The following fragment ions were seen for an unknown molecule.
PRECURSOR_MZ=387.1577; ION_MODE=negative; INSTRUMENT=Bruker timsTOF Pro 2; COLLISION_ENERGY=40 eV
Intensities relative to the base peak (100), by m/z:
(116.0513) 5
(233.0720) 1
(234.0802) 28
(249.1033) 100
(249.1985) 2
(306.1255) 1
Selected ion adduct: [M-H]-. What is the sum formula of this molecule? C21H20N6O2. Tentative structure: COc1ccc(-c2nn(-c3ccccc3)cc2C(=O)N(C)Cc2nnc[nH]2)cc1.
